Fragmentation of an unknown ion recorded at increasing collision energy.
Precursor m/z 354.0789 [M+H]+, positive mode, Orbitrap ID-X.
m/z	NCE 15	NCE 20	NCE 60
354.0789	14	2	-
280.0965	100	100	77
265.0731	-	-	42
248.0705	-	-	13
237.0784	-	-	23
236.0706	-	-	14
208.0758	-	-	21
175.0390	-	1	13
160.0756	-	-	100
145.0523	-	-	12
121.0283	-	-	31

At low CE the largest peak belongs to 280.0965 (C17H14NO3+); by high CE, 160.0756 (C10H10NO+) is largest.
1. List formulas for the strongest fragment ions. 280.0965 C17H14NO3+, 265.0731 C16H11NO3+, 248.0705 C16H10NO2+, 237.0784 C15H11NO2+, 236.0706 C15H10NO2+, 160.0756 C10H10NO+, 145.0523 C9H7NO+, 121.0283 C7H5O2+
2. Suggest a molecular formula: C19H15NO4S
3. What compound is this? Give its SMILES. COc1ccc(N2C=C3C(=O)c4ccccc4OC3SCC2=O)cc1
4. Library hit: 4-(4-methoxyphenyl)-4,11a-dihydro-6H-chromeno[3,2-f][1,4]thiazepine-3,6(2H)-dione
